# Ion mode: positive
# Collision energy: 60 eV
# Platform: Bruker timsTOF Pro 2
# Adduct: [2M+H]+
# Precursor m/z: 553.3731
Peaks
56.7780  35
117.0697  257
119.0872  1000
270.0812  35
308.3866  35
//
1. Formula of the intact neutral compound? C16H24N2O2
2. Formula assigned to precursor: C32H49N4O4+
3. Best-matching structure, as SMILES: CCc1ccccc1CNC(=O)NC1CCC(O)CC1
